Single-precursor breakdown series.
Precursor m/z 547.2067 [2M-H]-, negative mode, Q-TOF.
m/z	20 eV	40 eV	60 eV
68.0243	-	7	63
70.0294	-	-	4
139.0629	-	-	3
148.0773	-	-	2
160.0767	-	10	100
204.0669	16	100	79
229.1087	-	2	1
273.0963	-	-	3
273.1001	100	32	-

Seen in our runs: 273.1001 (C13H13N4O3-) tops the low-energy scan, 160.0767 (C10H10NO-) tops the high-energy scan.
fragments	273.1001 C13H13N4O3-; 204.0669 C11H10NO3-; 160.0767 C10H10NO-; 68.0243 C2H2N3-
formula	C13H14N4O3
smiles	O=C(CCn1cncn1)NCc1cccc(C(=O)O)c1
